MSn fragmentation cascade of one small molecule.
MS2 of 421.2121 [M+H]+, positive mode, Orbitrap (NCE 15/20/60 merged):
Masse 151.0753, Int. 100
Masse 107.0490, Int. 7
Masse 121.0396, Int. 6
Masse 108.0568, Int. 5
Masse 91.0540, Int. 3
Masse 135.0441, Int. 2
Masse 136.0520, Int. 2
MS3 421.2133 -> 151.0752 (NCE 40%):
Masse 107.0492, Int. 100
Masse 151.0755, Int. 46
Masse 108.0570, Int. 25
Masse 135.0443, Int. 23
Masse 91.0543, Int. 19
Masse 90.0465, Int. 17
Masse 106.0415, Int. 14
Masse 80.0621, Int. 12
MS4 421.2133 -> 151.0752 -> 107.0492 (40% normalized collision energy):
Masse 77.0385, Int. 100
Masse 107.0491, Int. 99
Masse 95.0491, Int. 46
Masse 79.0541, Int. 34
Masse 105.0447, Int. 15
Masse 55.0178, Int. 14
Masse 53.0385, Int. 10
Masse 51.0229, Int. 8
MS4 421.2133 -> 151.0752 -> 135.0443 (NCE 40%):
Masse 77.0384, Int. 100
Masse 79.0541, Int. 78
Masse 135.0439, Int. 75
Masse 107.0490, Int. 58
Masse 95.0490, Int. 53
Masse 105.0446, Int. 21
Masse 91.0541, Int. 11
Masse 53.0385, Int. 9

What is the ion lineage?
C25H29N2O4+ -(C16H18N2O2)-> C9H11O2+ -(C2H4O)-> C7H7O+
C25H29N2O4+ -(C16H18N2O2)-> C9H11O2+ -(CH4)-> C8H7O2+
formula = C25H28N2O4
smiles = COc1ccc(CN(C(=O)c2ccc(OCC(C)C)cc2)c2ccccn2)cc1OC
